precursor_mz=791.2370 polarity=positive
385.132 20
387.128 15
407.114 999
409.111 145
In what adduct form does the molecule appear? [2M+Na]+
Formula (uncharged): C21H21ClN2O3
Instrument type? Bruker timsTOF Pro 2
CE: 20/40/60 eV combined
Collision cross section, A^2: 278.1
